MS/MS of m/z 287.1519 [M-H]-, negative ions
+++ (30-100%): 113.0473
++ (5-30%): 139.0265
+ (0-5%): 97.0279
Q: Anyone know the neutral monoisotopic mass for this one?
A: 288.1586
Q: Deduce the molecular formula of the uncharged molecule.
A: C15H20N4O2
Q: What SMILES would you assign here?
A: CC(C)CC(C(=O)NCc1n[nH]c(=O)[nH]1)c1ccccc1
Q: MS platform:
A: Bruker timsTOF Pro 2
Q: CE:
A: 40 eV
Q: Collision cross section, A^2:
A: 179.5
